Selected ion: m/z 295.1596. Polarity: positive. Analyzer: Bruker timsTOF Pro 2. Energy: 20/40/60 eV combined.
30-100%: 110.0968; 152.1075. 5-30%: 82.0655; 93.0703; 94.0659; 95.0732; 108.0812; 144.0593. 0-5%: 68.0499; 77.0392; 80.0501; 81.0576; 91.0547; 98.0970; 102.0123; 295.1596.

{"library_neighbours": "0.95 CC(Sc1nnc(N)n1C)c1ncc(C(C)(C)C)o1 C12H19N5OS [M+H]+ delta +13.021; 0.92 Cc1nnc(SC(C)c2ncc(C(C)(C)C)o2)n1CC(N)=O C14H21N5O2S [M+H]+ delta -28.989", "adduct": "[M+H]+", "candidate_formulas": "C9H17F3N8 (-1.7 ppm), C14H22N4OS (+3.0 ppm), C13H27ClN2OS (-3.2 ppm), C16H20F2N2O (-7.0 ppm); 20 CHNOPSFCl formulas within 10 ppm", "formula": "C14H22N4OS", "fragments": "152.1075 C9H14NO+; 144.0593 C5H10N3S+; 110.0968 C7H12N+; 108.0812 C7H10N+; 102.0123 C2H4N3S+; 95.0732 C6H9N+; 94.0659 C6H8N+; 82.0655 C5H8N+", "smiles": "CC(Sc1nncn1C(C)C)c1ncc(C(C)(C)C)o1"}
